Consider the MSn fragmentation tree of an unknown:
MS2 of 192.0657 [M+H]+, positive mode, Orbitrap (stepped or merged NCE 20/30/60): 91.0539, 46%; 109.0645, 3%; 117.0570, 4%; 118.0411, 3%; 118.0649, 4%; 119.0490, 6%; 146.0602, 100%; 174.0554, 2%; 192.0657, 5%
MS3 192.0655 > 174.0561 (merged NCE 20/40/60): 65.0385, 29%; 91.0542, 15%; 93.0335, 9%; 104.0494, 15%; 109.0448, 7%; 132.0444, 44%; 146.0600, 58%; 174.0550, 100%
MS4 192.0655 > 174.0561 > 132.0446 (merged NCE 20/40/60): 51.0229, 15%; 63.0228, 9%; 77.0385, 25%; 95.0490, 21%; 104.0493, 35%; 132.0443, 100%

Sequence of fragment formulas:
C10H10NO3+ -(H2O)-> C10H8NO2+ -(C2H2O)-> C8H6NO+
Based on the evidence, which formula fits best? C10H9NO3. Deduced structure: O=C(O)CN1Cc2ccccc2C1=O.
